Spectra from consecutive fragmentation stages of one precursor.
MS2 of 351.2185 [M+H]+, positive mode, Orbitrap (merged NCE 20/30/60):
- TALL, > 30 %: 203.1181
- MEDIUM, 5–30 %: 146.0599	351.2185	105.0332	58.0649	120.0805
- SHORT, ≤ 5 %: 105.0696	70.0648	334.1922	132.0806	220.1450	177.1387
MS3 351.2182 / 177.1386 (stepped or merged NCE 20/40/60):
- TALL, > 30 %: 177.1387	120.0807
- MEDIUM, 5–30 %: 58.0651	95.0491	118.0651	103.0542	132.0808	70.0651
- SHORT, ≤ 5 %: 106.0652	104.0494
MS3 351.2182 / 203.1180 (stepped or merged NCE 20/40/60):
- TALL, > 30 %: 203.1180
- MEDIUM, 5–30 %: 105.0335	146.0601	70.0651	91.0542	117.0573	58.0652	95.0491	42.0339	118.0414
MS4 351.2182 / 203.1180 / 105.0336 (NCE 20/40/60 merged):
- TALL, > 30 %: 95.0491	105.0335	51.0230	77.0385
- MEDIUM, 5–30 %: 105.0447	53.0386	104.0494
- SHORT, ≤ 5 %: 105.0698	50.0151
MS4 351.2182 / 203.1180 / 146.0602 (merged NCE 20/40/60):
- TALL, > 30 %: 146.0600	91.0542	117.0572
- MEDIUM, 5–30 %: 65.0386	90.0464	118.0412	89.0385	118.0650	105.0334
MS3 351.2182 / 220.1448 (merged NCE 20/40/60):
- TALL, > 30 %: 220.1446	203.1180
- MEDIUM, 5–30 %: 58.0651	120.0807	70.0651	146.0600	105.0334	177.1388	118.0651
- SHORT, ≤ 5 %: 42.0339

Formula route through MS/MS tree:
C21H27N4O+, minus C10H10N2O gives C11H17N2+
C21H27N4O+, minus C9H12N2 gives C12H15N2O+, minus C5H10N2 gives C7H5O+
C21H27N4O+, minus C9H12N2 gives C12H15N2O+, minus C3H7N gives C9H8NO+
C21H27N4O+, minus C9H9N gives C12H18N3O+
Q: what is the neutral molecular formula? C21H26N4O. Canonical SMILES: CN1CCN(c2ccc(C(=O)Nc3ccc(C4CC4N)cc3)cc2)CC1.
